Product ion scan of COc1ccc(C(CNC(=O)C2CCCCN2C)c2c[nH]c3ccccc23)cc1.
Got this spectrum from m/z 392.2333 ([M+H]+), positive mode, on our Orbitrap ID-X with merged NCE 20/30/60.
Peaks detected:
BIG PEAKS | 98.0964
MID-SIZE PEAKS | 70.0650, 275.1763, 392.2339
SMALL PEAKS | 139.0755, 211.1249
